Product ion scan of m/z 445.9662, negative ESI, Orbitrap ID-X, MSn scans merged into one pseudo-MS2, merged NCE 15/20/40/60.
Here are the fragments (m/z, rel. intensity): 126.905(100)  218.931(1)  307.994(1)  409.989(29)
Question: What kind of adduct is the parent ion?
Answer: [M+Cl]-
Question: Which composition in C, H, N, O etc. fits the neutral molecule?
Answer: C16H14INO4
Question: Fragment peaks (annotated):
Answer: 409.989 C16H13INO4-, 126.905 I-
Question: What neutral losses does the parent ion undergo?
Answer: ClH (hydrogen chloride) to 409.989
Question: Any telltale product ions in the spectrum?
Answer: 126.905 = iodide
Question: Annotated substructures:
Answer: carboxylic acid, amide, benzene ring
Question: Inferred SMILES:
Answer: O=C(COc1ccc(I)cc1)NCc1ccc(C(=O)O)cc1
